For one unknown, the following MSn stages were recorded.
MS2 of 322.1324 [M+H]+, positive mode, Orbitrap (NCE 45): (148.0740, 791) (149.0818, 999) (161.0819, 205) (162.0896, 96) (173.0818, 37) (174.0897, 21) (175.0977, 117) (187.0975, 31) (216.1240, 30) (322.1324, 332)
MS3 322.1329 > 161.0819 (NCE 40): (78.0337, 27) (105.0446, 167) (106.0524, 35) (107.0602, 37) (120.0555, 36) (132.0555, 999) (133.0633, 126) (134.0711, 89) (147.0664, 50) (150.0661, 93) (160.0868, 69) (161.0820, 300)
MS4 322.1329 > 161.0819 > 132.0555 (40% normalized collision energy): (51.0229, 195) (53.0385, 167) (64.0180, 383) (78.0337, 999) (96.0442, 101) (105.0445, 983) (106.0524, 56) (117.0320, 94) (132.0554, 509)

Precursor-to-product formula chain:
C14H20N5O2S+ -(C6H11NO2S)-> C8H9N4+ -(CH3N)-> C7H6N3+
{"formula": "C14H19N5O2S", "smiles": "Cn1ccc2c(N3CCN(S(=O)(=O)C4CC4)CC3)ncnc21", "name": "1-(cyclopropanesulfonyl)-4-{7-methyl-7H-pyrrolo[2,3-d]pyrimidin-4-yl}piperazine"}
